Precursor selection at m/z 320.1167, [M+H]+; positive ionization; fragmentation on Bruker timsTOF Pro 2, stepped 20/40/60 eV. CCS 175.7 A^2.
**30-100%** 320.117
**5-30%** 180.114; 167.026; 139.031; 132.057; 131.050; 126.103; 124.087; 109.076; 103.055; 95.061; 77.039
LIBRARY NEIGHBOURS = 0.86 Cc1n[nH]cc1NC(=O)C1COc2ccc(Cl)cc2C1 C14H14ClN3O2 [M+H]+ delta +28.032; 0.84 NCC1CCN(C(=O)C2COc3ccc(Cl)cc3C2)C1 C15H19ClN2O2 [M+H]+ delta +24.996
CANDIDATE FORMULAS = C16H18ClN3O2 (+2.1 ppm), C8H22ClN5O4S (+4.1 ppm), C11H24ClFNO4P (-6.7 ppm), C12H24Cl2FNO3 (-7.2 ppm), C13H18FNO7 (+8.4 ppm); 55 CHNOPSFCl formulas within 10 ppm
FORMULA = C16H18ClN3O2
FRAGMENTS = 126.103 C6H12N3+, 109.076 C6H9N2+, 103.055 C8H7+
SMILES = CCc1nn(C)cc1NC(=O)C1COc2ccc(Cl)cc2C1
